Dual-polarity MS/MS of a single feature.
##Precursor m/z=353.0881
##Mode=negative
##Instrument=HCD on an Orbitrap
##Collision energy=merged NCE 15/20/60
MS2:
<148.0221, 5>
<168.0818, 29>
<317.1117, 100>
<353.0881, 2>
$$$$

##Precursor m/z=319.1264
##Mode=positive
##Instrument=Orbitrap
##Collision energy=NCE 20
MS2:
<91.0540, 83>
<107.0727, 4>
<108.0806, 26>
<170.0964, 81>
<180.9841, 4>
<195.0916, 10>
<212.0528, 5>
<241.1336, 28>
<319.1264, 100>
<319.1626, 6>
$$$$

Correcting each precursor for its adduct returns 318.1187 from 353.0881 as [M+Cl]-; 318.1191 from 319.1264 as [M+H]+.
1. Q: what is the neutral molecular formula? C20H18N2S
2. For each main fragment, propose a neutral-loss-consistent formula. from the [M+H]+ precursor, 212.0528 C13H10NS+, 170.0964 C12H12N+, 108.0806 C7H10N+, 107.0727 C7H9N+, 91.0540 C7H7+
3. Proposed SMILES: S=C(NCc1ccccc1)Nc1ccc(-c2ccccc2)cc1
